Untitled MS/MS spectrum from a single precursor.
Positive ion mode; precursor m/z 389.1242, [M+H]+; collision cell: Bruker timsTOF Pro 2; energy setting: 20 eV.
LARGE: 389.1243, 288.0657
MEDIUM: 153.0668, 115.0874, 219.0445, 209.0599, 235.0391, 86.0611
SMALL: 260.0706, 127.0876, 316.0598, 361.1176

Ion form [M+H]+; neutral M computed as 389.1242 - 1.0073 = 388.1169.
Formula: C16H17ClN8O2, +1.6 ppm, RDBE 12 (one of 155 candidates at 10 ppm).
Peak-by-peak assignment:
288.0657 C13H11ClN5O+, loss of C3H7N3O
260.0706 C12H11ClN5+, loss of C4H7N3O2
235.0391 C10H8ClN4O+, loss of C6H10N4O
86.0611 C4H8NO+, loss of C12H10ClN7O
Candidate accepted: Cc1nc(-c2ccc(NC(=O)c3cn(CC(=O)N(C)C)nn3)cc2Cl)n[nH]1, C16H17ClN8O2.
